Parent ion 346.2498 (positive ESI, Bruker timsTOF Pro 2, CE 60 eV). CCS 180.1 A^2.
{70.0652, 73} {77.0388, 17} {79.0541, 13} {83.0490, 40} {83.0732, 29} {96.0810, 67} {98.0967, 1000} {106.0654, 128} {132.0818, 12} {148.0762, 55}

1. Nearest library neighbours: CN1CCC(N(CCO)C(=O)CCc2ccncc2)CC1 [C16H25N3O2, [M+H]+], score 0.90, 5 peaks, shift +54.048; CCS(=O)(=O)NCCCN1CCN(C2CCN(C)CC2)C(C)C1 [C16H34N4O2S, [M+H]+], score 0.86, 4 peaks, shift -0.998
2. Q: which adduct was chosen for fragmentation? [M+H]+
3. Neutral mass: 345.2416
4. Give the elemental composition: C20H31N3O2
5. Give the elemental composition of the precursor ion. C20H32N3O2+
6. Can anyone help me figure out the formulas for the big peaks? 148.0762 C9H10NO+; 106.0654 C7H8N+; 98.0967 C6H12N+; 96.0810 C6H10N+; 83.0490 C5H7O+; 70.0652 C4H8N+
7. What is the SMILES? CC(=O)Nc1cccc(CN(C)C2CCN(CC3CCOC3)CC2)c1
8. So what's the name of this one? N-(3-{[methyl({1-[(oxolan-3-yl)methyl]piperidin-4-yl})amino]methyl}phenyl)acetamide
